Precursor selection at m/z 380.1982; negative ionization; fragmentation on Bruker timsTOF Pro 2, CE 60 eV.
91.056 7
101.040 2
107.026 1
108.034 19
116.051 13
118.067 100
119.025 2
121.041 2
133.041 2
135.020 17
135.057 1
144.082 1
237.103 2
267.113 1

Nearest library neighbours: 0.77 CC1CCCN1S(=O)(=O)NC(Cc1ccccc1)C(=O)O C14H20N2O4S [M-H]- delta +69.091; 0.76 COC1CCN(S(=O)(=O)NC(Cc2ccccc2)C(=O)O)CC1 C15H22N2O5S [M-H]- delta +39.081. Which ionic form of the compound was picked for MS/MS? [M-H]-. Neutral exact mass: 381.2052. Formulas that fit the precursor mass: C22H27N3O3 (+0.6 ppm), C19H34ClF2NS (-3.6 ppm), C19H28F5NO (-9.5 ppm); 50 CHNOPSFCl formulas within 10 ppm. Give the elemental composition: C22H27N3O3. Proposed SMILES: O=C(Nc1ccc(OC2CCCC2)nc1)N1CCCOC(c2ccccc2)C1.
